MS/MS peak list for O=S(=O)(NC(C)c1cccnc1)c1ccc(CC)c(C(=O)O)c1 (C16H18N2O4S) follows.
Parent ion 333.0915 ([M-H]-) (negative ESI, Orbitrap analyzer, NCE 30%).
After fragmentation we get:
WEAK (0-5%): [63.9621, 180.0780]
MEDIUM (5-30%): [79.9809, 156.0125, 289.1032]
STRONG (30-100%): [184.0440, 185.0392]
